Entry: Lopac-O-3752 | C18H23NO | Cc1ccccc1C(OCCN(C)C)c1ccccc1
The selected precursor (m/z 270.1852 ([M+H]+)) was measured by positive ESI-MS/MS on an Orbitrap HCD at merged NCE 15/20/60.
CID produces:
181.101  100%
166.078  51%
165.070  29%
179.086  6%
141.070  6%
153.070  4%
